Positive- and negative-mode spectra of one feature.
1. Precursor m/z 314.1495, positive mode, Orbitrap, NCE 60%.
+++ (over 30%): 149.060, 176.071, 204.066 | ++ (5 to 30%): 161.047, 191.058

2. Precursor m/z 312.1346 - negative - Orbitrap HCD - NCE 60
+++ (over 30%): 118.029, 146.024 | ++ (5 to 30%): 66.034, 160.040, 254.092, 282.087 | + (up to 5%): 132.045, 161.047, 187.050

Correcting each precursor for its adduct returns 313.1422 from 314.1495 as [M+H]+, 313.1419 from 312.1346 as [M-H]-.
Formula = C17H19N3O3
Fragments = from the [M+H]+ precursor, 204.066 C11H10NO3+, 191.058 C10H9NO3+, 176.071 C10H10NO2+, 161.047 C9H7NO2+
Smiles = COc1cc2cc(C(=O)NCCn3cccc3)[nH]c2cc1OC
